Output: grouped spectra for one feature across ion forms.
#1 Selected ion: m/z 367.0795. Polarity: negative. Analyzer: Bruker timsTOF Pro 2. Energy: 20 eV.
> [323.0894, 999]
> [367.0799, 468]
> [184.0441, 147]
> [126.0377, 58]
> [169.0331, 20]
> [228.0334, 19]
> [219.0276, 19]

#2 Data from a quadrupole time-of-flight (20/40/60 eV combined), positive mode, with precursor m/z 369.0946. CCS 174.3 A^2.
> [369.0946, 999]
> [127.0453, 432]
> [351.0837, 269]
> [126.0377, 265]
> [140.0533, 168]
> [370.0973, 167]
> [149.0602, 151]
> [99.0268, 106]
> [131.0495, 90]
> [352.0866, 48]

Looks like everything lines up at 368.0868 from 367.0795 as [M-H]-; 368.0873 from 369.0946 as [M+H]+ neutral.
FORMULA: C16H20N2O4S2
FRAGMENTS: from the [M+H]+ precursor, 351.0837 C16H19N2O3S2+; 149.0602 C9H9O2+; 140.0533 C7H10NS+; 127.0453 C6H9NS+; 126.0377 C6H8NS+
SMILES: Cc1nc(C)c(CCNS(=O)(=O)c2cc(C(=O)O)c(C)cc2C)s1
NAME: 5-{[2-(2,4-dimethyl-1,3-thiazol-5-yl)ethyl]sulfamoyl}-2,4-dimethylbenzoic acid
